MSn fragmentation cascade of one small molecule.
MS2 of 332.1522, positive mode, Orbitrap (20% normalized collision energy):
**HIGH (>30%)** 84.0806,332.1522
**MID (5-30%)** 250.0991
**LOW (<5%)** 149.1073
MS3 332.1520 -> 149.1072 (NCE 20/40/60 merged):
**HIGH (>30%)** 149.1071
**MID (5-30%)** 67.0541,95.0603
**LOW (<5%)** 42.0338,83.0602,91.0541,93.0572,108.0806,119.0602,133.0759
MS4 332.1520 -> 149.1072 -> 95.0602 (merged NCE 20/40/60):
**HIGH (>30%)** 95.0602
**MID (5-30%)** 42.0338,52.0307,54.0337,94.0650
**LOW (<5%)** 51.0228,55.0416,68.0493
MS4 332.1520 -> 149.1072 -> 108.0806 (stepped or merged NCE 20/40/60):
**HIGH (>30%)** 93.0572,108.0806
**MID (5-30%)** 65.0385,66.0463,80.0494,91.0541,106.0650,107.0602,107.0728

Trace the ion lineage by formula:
C18H23ClN3O+ -(C9H10ClNO)-> C9H13N2+ -(C4H6)-> C5H7N2+
C18H23ClN3O+ -(C9H10ClNO)-> C9H13N2+ -(C2H3N)-> C7H10N+
1. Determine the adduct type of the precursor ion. [M+H]+
2. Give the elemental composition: C18H22ClN3O
3. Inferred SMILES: Cn1nccc1C1CCCCN1C(=O)CCc1cccc(Cl)c1
